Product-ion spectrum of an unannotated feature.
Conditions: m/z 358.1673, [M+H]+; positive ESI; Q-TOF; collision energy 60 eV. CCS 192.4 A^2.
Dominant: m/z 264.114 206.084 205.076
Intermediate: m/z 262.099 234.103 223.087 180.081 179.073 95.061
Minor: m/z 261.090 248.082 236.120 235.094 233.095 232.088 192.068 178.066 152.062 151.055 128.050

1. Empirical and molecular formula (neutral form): C21H19N5O
2. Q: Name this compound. N-methyl-N-[(1-methyl-1H-pyrazol-4-yl)methyl]-2-(pyridin-4-yl)quinoline-4-carboxamide
3. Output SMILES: CN(Cc1cnn(C)c1)C(=O)c1cc(-c2ccncc2)nc2ccccc12
